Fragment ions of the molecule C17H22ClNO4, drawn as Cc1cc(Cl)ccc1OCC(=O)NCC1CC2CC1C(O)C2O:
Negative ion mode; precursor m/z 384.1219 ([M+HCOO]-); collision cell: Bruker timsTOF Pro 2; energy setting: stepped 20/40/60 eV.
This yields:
Intense:
338.117 [C17H21ClNO4-]	141.011 [C7H6ClO-]
Moderate:
280.112 [C15H19ClNO2-]	384.121
Collision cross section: 189.7
